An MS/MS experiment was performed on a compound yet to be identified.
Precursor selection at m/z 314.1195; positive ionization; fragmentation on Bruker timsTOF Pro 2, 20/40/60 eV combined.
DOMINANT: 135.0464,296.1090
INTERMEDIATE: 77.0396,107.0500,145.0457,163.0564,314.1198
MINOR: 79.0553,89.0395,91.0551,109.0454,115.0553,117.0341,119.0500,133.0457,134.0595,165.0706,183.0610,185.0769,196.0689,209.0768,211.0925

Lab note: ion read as [M+H]+, so M = 314.1195 - 1.0073 = 313.1122 Da.
42 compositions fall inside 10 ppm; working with C18H16FNO3 (+2.6 ppm; RDBE 11).
Annotated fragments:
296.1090 C18H15FNO2+, loss of water (H2O)
163.0564 C10H8FO+, loss of C8H9NO2
145.0457 C10H6F+, loss of C8H11NO3
134.0595 C8H8NO+, loss of C10H9FO2
Pretty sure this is O=C(O)c1cccc(CNC(=O)C2CC2c2ccc(F)cc2)c1 - formula checks out as C18H16FNO3.
